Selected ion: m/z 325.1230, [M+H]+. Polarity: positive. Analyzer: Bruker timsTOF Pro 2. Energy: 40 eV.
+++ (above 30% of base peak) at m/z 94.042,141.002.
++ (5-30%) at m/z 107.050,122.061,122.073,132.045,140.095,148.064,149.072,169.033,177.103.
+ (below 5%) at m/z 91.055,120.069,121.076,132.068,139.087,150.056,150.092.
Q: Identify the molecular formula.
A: C15H20N2O4S
Q: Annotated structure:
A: CCOc1ccc(S(=O)(=O)Cc2noc(C(C)(C)C)n2)cc1
